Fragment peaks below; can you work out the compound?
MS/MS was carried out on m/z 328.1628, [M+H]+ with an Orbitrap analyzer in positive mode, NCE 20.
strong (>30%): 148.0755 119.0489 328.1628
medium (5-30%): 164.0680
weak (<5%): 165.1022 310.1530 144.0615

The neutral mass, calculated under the [M+H]+ assumption, is 328.1628 - 1.0073 = 327.1555 Da.
Accurate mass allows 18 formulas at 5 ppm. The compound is C16H20F3N3O (-1.0 ppm, 7 rings plus double bonds).
Identify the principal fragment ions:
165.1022 C9H13N2O+, loss of C7H8F3N
164.0680 C7H9F3N+, loss of C9H12N2O
148.0755 C9H10NO+, loss of C7H11F3N2
119.0489 C8H7O+, loss of C8H14F3N3
Conclusion: rac-4-(2-aminoethyl)-N-{[(1R,5S)-5-(trifluoromethyl)-3-azabicyclo[3.1.0]hexan-1-yl]methyl}benzamide, C16H20F3N3O, NCCc1ccc(C(=O)NCC23CNCC2(C(F)(F)F)C3)cc1.
